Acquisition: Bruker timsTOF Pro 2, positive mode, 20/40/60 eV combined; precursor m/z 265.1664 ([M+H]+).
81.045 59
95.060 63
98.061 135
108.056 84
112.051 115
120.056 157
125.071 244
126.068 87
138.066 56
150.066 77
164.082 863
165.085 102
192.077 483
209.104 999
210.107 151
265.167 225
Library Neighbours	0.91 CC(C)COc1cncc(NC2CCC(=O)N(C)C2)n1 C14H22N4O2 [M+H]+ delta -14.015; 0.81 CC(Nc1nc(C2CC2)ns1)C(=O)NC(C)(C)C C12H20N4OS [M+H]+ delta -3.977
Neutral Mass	264.1586
Formula	C13H20N4O2
Precursor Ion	C13H21N4O2+
Fragments	209.104 C9H13N4O2+, 192.077 C9H10N3O2+, 164.082 C8H10N3O+, 126.068 C5H8N3O+, 120.056 C6H6N3+, 112.051 C4H6N3O+, 108.056 C5H6N3+, 98.061 C5H8NO+
Smiles	CC(C)COc1cncc(NCC2CCC(=O)N2)n1
